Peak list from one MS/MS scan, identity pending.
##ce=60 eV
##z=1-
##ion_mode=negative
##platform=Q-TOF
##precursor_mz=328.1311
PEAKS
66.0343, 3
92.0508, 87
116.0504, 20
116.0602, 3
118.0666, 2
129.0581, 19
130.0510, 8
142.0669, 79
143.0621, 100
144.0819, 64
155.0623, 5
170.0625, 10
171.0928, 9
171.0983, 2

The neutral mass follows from [M-H]- as 328.1311 + 1.0073 = 329.1384 Da.
Taking C17H19N3O4 from the 47 candidates at 10 ppm (+2.5 ppm error, RDBE 10).
Fragment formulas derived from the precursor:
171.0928 C11H11N2-, loss of C6H7NO4
155.0623 C10H7N2-, loss of C7H11NO4
143.0621 C9H7N2-, loss of C8H11NO4
142.0669 C10H8N-, loss of C7H10N2O4
130.0510 C5H8NO3-, loss of C12H10N2O
92.0508 C6H6N-, loss of C11H12N2O4
66.0343 C4H4N-, loss of C13H14N2O4
Observed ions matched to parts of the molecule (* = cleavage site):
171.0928 *CCc1cnn(-c2ccccc2)c1
155.0623 *Cc1cnn(-c2ccccc2)c1
143.0621 *c1cnn(-c2ccccc2)c1
130.0510 *N1CCOCC1C(=O)O
These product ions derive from O=C(O)C1COCCN1C(=O)CCc1cnn(-c2ccccc2)c1, molecular formula C17H19N3O4.
